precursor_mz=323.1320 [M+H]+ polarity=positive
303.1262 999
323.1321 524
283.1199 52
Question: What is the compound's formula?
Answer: C15H16F2N4O2
Question: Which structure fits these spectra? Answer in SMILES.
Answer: CC(C)c1nc(C=Cc2cn(C)nc2C(F)F)ncc1C(=O)O
Question: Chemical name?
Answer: 2-{2-[3-(difluoromethyl)-1-methyl-1H-pyrazol-4-yl]ethenyl}-4-(propan-2-yl)pyrimidine-5-carboxylic acid
Question: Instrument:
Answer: Bruker timsTOF Pro 2
Question: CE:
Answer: 20 eV
Question: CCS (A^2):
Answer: 180.7
